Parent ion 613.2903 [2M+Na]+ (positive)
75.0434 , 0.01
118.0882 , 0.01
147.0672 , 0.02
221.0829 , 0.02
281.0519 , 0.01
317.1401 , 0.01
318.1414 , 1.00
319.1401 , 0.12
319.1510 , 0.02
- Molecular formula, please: C12H20F3N3O2
- Resolved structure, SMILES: CC(=O)NCCNC(=O)NC(C1CCCC1)C(F)(F)F
- Compound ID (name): N-(2-{[(1-cyclopentyl-2,2,2-trifluoroethyl)carbamoyl]amino}ethyl)acetamide
- Which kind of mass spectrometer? Bruker timsTOF Pro 2
- Energy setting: 60 eV
- CCS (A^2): 233.8
